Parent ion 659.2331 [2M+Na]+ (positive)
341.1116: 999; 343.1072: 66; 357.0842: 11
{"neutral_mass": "318.1214", "formula": "C14H20F2N2O2S", "rdbe": "5", "instrument": "Bruker timsTOF Pro 2", "collision_energy": "20 eV", "ccs": "241.3"}
